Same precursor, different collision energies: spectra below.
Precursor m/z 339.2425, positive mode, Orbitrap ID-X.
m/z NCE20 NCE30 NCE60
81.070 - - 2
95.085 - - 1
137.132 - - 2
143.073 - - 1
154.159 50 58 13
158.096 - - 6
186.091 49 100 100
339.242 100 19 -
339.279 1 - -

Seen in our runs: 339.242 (C22H31N2O+) tops the low-energy scan, 186.091 (C12H12NO+) tops the high-energy scan.
1. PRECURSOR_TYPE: [M+H]+
2. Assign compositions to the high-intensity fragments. 186.091 C12H12NO+, 154.159 C10H20N+
3. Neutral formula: C22H30N2O
4. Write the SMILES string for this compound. Cc1[nH]c2c(C)cccc2c(=O)c1CN1CC2(C)CC1CC(C)(C)C2
